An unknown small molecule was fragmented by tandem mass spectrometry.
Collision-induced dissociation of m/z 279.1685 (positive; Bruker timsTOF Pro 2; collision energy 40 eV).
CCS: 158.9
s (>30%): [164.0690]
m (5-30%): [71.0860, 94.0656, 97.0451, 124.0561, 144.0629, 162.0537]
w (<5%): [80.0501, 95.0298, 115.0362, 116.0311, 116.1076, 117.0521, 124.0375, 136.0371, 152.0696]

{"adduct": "[M+H]+", "formula": "C13H21F3N2O", "rdbe": "3", "groups": "amide; secondary amine; piperidine; pyrrolidine; trifluoromethyl", "smiles": "CCC(C)(C)C(=O)NCC12CNCC1(C(F)(F)F)C2"}
